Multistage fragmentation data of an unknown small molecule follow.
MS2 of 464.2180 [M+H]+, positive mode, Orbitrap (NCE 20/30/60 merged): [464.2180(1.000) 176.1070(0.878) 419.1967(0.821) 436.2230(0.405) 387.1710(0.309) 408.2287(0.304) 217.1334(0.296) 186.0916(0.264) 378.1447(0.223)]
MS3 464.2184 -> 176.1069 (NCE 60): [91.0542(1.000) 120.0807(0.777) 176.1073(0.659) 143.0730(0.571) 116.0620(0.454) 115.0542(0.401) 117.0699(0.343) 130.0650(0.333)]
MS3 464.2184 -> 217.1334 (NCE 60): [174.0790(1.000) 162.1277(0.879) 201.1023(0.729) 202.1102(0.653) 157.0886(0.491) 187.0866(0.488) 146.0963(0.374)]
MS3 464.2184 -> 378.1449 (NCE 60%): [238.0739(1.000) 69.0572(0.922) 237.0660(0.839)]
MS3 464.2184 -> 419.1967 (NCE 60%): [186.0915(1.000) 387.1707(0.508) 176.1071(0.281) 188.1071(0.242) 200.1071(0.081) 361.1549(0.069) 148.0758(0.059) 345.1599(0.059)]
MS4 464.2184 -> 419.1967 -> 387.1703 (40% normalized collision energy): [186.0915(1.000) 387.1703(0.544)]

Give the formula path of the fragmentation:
C26H30N3O5+ -(C15H16N2O4)-> C11H14NO+
C26H30N3O5+ -(C13H13NO4)-> C13H17N2O+
C26H30N3O5+ -(C5H10O)-> C21H20N3O4+
C26H30N3O5+ -(CH3NO)-> C25H27N2O4+ -(CH4O)-> C24H23N2O3+
{"formula": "C26H29N3O5", "class": "1-benzopyrans", "smiles": "CC1(C)C=Cc2c(ccc3c2[N+]([O-])=C2C3(O)CC34NC(=O)C5(CCCN5C3=O)CC4C2(C)C)O1", "name": "(-)-Notoamide U", "reported_from": "Aspergillus versicolor, Aspergillus taichungensis, among others"}
